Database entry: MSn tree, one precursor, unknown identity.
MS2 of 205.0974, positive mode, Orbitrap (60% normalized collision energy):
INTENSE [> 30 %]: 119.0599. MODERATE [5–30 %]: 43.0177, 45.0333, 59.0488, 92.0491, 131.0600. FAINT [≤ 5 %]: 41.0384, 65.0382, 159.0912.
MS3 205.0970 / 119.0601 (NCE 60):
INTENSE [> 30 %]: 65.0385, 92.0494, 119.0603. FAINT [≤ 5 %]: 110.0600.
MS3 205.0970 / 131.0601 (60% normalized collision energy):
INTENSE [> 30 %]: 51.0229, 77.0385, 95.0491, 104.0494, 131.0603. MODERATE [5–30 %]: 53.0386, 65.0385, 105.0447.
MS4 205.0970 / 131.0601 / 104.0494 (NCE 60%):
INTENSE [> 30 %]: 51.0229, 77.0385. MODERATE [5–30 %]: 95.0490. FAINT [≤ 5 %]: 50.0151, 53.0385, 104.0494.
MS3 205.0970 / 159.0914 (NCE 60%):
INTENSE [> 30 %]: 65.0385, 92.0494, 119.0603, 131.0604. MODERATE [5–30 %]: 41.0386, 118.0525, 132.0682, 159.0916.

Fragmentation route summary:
C11H13N2O2+, minus C4H6O2 gives C7H7N2+
C11H13N2O2+, minus C3H6O2 gives C8H7N2+, minus CHN gives C7H6N+
C11H13N2O2+, minus CH2O2 gives C10H11N2+
Precursor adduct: [M+H]+. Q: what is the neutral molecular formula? C11H12N2O2. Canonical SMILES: O=C(O)C(C)Cn1cnc2ccccc21.
